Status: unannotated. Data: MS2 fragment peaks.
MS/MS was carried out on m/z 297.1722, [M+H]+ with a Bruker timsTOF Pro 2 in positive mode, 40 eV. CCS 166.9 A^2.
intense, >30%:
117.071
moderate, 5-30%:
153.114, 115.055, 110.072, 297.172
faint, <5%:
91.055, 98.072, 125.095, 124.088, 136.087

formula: C17H20N4O
smiles: CCc1nnc2n1CCN(C(=O)C1CCc3ccccc31)C2
